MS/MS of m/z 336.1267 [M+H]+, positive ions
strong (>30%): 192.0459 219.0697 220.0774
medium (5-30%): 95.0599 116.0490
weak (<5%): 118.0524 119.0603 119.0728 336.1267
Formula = C18H17N5S
Smiles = CCn1c(SCc2ccccc2C#N)nnc1-c1ccc(N)cc1
Instrument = Orbitrap ID-X
Collision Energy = NCE 45
